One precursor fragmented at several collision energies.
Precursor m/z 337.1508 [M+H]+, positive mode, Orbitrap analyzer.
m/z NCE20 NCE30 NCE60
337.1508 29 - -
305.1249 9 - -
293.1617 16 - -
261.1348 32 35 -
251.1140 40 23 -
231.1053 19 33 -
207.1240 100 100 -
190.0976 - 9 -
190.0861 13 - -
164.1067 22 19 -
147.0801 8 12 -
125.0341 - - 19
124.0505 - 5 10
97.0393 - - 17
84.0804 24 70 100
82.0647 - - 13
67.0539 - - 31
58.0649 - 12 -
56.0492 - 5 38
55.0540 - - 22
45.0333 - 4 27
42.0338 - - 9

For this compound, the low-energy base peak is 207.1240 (C10H15N4O+) and the high-energy base peak is 84.0804 (C5H10N+).
Question: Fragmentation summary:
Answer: 293.1617 C14H21N4O3+; 261.1348 C13H17N4O2+; 251.1140 C11H15N4O3+; 207.1240 C10H15N4O+; 125.0341 C5H5N2O2+; 97.0393 C4H5N2O+; 84.0804 C5H10N+; 82.0647 C5H8N+
Question: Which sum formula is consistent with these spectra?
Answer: C15H20N4O5
Question: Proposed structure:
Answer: COCCC(=O)N1CCC(NC(=O)c2cnc(C(=O)O)cn2)CC1
